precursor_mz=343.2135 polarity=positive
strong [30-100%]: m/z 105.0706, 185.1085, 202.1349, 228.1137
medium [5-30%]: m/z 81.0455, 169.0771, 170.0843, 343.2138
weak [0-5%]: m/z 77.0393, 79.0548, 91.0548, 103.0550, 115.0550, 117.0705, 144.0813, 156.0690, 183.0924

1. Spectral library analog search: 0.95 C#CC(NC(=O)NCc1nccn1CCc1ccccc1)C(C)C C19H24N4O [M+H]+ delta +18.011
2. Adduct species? [M+H]+
3. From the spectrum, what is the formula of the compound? C19H26N4O2
4. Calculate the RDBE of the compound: 9
5. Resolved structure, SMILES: C1CCCC(NC(=O)NCc2nccn2CCc2ccccc2)C1O
6. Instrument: Bruker timsTOF Pro 2
7. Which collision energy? stepped 20/40/60 eV
8. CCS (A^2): 183.6
